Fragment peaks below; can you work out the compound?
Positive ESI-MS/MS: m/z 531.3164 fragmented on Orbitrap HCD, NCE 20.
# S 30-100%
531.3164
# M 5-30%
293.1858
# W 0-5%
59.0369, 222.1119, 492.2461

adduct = [M+H]+
formula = C28H42N4O6
smiles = NCCCN(CCCCNCCCNC(=O)CCc1ccc(O)c(O)c1)C(=O)CCc1ccc(O)c(O)c1
name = Kukoamine B
